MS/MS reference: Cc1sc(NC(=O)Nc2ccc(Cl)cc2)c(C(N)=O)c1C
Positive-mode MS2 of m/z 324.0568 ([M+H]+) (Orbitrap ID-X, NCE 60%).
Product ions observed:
Ion at 65.0382, int. 6
Ion at 82.0647, int. 3
Ion at 92.0490, int. 9 <C6H6N+>
Ion at 93.0568, int. 8 <C6H7N+>
Ion at 97.0102, int. 4
Ion at 99.0258, int. 15
Ion at 126.0367, int. 58 <C6H8NS+>
Ion at 152.0160, int. 4 <C7H6NOS+>
Ion at 154.0316, int. 100 <C7H8NOS+>
Ion at 180.0111, int. 26 <C8H6NO2S+>
Ion at 289.0199, int. 3 <C14H10ClN2OS+>
